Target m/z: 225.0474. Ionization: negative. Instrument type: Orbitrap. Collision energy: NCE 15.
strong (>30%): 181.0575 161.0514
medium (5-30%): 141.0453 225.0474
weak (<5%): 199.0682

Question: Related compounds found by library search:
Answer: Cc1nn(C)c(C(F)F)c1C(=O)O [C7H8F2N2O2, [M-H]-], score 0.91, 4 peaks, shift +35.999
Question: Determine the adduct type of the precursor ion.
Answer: [M-H]-
Question: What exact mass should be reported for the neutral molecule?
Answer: 226.0554
Question: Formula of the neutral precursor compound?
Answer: C10H8F2N2O2
Question: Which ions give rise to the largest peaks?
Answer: 181.0575 C9H7F2N2-, 161.0514 C9H6FN2-, 141.0453 C9H5N2-
Question: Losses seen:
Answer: CO2 (carbon dioxide) to 181.0575
Question: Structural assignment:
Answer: Cn1c(C(F)(F)C(=O)O)nc2ccccc21
Question: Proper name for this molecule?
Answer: 2,2-difluoro-2-(1-methyl-1H-1,3-benzodiazol-2-yl)acetic acid
